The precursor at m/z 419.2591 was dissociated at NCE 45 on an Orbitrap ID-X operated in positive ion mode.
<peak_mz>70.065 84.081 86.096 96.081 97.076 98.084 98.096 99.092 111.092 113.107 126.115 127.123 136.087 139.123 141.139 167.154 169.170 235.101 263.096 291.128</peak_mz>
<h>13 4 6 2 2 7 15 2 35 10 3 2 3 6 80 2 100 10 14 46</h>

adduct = [M+H]+
neutral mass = 418.2515
formula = C21H34N6OS
rdbe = 8
groups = tertiary amine; piperazine; thiophene
smiles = CC(C)N1CCN(CCCN2CCN(Cc3nc(-c4cccs4)no3)CC2)CC1
